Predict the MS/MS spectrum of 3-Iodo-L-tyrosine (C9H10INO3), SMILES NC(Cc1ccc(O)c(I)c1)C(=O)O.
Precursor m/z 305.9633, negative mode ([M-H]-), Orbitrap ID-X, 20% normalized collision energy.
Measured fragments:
126.9045 [999] 305.9619 [363] 134.0608 [81] 288.9355 [62] 244.9461 [57]
